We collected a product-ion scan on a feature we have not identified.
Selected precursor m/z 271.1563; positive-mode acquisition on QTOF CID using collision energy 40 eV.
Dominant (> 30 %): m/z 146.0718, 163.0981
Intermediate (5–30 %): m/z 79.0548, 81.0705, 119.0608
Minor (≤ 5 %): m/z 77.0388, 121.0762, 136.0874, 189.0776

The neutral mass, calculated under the [M+H]+ assumption, is 271.1563 - 1.0073 = 270.1490 Da.
formula_candidates=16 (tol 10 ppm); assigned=C15H18N4O; error=+3.6 ppm; rdbe=9
How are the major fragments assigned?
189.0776 C9H9N4O+, loss of C6H10
163.0981 C8H11N4+, loss of C7H8O
146.0718 C8H8N3+, loss of C7H11NO
81.0705 C6H9+, loss of C9H10N4O
79.0548 C6H7+, loss of C9H12N4O
Which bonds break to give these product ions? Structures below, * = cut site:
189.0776 *C(=O)Nc1ncnc2[nH]c(C)c(C)c12
163.0981 *Nc1ncnc2[nH]c(C)c(C)c12
146.0718 *c1ncnc2[nH]c(C)c(C)c12
81.0705 *C1CC1C1CC1
It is N-{5,6-dimethyl-7H-pyrrolo[2,3-d]pyrimidin-4-yl}-[1,1'-bi(cyclopropane)]-2-carboxamide, C15H18N4O; SMILES string Cc1[nH]c2ncnc(NC(=O)C3CC3C3CC3)c2c1C.
